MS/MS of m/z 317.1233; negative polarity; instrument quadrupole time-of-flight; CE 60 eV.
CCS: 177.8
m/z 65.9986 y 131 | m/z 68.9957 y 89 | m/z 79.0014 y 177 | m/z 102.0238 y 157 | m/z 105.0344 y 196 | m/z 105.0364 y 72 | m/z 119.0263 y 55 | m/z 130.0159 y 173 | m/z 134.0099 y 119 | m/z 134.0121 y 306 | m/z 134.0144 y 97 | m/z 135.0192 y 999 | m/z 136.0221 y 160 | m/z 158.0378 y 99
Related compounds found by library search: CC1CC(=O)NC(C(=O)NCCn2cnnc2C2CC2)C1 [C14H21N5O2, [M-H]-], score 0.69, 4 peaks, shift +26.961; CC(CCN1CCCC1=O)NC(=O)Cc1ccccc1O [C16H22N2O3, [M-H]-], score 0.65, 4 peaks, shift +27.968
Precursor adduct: [M-H]-
Give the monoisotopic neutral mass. 318.1304
What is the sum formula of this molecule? C13H17F3N4O2
Peak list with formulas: 135.0192 C6H3N2O2-; 134.0121 C6H2N2O2-; 130.0159 C7H2N2O-; 79.0014 C2HF2O-; 68.9957 CF3-; 65.9986 C3NO-
How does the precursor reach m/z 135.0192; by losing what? C7H13F3N2
Which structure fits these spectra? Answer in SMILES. CN(C)C1CN(C(=O)Nc2ccnc(OCC(F)(F)F)c2)C1
So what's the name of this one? 3-(dimethylamino)-N-[2-(2,2,2-trifluoroethoxy)pyridin-4-yl]azetidine-1-carboxamide
